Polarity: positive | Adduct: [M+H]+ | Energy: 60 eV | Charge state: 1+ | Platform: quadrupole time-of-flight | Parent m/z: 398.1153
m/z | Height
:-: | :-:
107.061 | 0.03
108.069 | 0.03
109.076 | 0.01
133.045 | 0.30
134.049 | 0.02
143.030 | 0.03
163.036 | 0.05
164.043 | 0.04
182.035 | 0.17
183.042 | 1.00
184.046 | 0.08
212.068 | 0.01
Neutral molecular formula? C18H18F3N3O2S
Top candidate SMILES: Cn1cc(C2CS(=O)(=O)CCN2CC#Cc2ccc(C(F)(F)F)cc2)cn1
